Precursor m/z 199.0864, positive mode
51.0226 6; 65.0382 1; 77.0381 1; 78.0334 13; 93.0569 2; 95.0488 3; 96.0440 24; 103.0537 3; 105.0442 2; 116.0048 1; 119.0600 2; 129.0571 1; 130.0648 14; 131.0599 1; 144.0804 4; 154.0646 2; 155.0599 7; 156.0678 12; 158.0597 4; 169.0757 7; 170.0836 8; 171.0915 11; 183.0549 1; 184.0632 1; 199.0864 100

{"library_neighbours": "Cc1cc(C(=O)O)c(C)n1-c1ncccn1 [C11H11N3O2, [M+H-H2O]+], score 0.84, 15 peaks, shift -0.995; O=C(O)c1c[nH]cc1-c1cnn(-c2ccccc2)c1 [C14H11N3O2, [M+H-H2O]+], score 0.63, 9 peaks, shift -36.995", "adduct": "[M+H-H2O]+", "neutral_mass": "216.0899", "candidate_formulas": "C12H12N2O2 (-0.9 ppm), C9H16ClF3 (+2.0 ppm), C7H13ClN6 (+3.1 ppm)", "formula": "C12H12N2O2", "precursor_ion": "C12H11N2O+", "neutral_losses": "CO (carbon monoxide) to 171.0915", "smiles": "Cc1cc(C(=O)O)c(C)n1-c1ccccn1", "instrument": "Orbitrap ID-X", "collision_energy": "NCE 20/45/60 merged"}
